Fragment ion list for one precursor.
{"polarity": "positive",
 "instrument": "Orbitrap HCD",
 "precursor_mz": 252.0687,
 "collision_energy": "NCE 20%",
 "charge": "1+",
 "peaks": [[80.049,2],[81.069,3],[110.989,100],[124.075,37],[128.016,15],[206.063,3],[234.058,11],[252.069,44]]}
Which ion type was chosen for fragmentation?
[M+H]+
Anyone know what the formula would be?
C12H13NO3S
Structure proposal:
C12CCC(C(C(=O)O)C1)N2C(=O)c1ccsc1
